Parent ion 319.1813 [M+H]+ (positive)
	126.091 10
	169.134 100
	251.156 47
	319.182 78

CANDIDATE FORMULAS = C18H23FN2O2 (-1.0 ppm), C13H24ClFN6 (+1.6 ppm), C14H19FN8 (+7.4 ppm), C10H22N8O4 (-7.5 ppm); 26 CHNOPSFCl formulas within 10 ppm
FORMULA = C18H23FN2O2
SMILES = O=C(CCc1ccc(F)cc1)N1CCCN(C(=O)C2CC2)CC1
INSTRUMENT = Bruker timsTOF Pro 2
COLLISION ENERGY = 20 eV
CCS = 250.0
